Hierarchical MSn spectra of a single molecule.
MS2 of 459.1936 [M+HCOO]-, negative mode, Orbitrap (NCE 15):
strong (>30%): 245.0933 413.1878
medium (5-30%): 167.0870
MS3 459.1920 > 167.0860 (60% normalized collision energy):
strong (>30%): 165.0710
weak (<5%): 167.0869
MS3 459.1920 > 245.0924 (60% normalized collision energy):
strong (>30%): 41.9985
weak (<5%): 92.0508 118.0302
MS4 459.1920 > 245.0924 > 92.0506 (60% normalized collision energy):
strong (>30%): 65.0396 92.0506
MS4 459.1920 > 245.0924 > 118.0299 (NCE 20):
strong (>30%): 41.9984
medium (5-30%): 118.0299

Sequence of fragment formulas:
C27H27N2O5- -(C14H16N2O5)-> C13H11-
C27H27N2O5- -(C14H14O2)-> C13H13N2O3- -(C7H7NO3)-> C6H6N-
C27H27N2O5- -(C14H14O2)-> C13H13N2O3- -(C6H9NO2)-> C7H4NO-
Predicted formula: C26H26N2O3. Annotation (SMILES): O=C(NCC1CCCO1)c1cccc(NC(=O)C(c2ccccc2)c2ccccc2)c1.
